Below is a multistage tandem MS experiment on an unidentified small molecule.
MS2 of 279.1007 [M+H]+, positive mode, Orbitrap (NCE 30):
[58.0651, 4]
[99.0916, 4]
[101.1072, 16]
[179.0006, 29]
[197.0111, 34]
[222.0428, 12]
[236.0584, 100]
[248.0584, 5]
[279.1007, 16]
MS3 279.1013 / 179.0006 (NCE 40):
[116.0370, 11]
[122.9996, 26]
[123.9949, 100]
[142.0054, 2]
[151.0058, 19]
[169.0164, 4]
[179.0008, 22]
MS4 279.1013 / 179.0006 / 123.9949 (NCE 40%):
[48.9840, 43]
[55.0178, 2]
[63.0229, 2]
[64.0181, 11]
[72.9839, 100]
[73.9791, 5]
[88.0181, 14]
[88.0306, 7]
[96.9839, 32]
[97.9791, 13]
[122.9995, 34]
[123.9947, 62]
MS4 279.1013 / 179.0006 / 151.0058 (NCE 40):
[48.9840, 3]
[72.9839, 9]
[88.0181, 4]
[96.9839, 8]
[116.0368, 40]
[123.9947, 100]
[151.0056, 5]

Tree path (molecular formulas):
C13H16ClN4O+, minus C5H12N2 gives C8H4ClN2O+, minus C2HNO gives C6H3ClN+
C13H16ClN4O+, minus C5H12N2 gives C8H4ClN2O+, minus CO gives C7H4ClN2+
- Give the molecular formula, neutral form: C13H15ClN4O
- Structure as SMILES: CN1CCN(C(=O)c2n[nH]c3ccc(Cl)cc23)CC1
